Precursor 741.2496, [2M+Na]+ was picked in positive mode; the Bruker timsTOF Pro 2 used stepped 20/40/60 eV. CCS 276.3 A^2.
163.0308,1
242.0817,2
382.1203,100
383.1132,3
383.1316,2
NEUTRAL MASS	359.1304
FORMULA	C18H21N3O3S
SMILES	O=C(CN1CC(O)C(Oc2ccccc2)C1)Nc1nc2c(s1)CCC2
